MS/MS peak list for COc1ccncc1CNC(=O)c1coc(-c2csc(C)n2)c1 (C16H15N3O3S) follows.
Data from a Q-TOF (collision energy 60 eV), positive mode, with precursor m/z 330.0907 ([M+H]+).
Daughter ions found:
(65.039 26); (92.050 68); (94.995 78); (108.045 21); (110.061 44)
(122.061 32); (123.056 26); (136.022 100); (164.017 49); (171.056 18)
(178.032 20); (192.012 19)
CCS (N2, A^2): 186.3
